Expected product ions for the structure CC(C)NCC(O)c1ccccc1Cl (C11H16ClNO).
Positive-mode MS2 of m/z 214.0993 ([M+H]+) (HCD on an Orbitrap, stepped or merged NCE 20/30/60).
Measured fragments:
154.042  100% [C8H9ClN+], 119.073  51% [C8H9N+], 196.089  43% [C11H15ClN+], 118.065  39% [C8H8N+], 91.054  22% [C7H7+], 214.100  10% [C11H17ClNO+], 117.057  4% [C8H7N+], 41.038  3% [C3H5+]
